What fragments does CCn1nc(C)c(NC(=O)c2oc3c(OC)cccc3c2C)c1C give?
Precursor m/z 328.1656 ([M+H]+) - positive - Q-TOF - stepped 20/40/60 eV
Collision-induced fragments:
123.0926, 4 C7H11N2+ / 133.0657, 6 C9H9O+ / 138.1035, 8 C7H12N3+ / 148.0529, 4 C7H6N3O+ / 166.0982, 5 C8H12N3O+ / 175.0399, 13 C10H7O3+ / 189.0556, 22 C11H9O3+ / 328.1670, 100 C18H22N3O3+
Ion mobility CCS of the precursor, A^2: 187.8
